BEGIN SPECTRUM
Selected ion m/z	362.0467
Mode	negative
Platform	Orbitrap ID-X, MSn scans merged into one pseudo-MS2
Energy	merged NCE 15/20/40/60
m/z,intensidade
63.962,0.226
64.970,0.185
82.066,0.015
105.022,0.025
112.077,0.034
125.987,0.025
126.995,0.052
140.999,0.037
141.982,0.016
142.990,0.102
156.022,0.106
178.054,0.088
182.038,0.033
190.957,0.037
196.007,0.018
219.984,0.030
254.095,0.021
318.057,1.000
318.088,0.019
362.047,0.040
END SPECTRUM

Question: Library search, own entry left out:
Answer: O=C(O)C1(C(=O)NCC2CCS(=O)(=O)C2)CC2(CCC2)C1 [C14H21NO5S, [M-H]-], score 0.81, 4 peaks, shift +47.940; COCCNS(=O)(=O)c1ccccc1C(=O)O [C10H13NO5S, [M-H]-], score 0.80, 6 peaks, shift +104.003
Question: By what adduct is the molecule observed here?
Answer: [M-H]-
Question: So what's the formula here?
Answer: C14H18ClNO6S
Question: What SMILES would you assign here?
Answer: COc1cc(S(=O)(=O)NC(C)C2CCOC2)c(Cl)cc1C(=O)O
